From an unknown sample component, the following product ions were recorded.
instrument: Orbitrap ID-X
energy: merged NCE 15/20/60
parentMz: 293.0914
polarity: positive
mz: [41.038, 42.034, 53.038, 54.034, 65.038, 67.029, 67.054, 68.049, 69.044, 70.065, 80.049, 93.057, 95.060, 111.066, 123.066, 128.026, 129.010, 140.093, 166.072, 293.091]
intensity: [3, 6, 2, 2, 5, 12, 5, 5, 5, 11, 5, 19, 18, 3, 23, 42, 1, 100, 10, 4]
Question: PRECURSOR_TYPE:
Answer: [M+H]+
Question: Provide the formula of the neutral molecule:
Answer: C12H13ClN6O
Question: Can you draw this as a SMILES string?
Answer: O=C(Nc1cccc(Cl)c1)NC1(c2nn[nH]n2)CCC1
